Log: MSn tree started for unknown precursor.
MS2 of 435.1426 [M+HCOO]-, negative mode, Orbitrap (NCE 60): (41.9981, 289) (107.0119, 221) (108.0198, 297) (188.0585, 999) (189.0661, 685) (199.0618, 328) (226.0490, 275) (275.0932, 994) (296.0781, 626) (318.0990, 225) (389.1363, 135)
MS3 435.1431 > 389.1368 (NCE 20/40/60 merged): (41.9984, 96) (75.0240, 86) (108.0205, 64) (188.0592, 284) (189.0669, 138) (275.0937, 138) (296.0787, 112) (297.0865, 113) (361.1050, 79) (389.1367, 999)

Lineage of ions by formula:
C21H19N6O5- -(CH2O2)-> C20H17N6O3-
Formula	C20H18N6O3
Smiles	CCn1c(=O)[nH]c2cc(C(=O)Nc3cnn(Cc4cccnc4)c3)ccc2c1=O
